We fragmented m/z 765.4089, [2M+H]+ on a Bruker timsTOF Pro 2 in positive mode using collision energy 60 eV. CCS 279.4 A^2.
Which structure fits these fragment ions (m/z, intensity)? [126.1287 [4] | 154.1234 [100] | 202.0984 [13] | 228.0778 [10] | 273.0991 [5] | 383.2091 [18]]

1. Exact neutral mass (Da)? 382.2005
2. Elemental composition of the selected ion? C42H53N8O6+
3. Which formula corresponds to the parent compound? C21H26N4O3
4. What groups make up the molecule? amide; benzene ring; pyrimidine
5. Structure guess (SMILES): Cc1cc(Oc2ncccn2)ccc1NC(=O)C(=O)N1CC(C)CCCC1C
6. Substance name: 2-(2,6-dimethylazepan-1-yl)-N-[2-methyl-4-(pyrimidin-2-yloxy)phenyl]-2-oxoacetamide
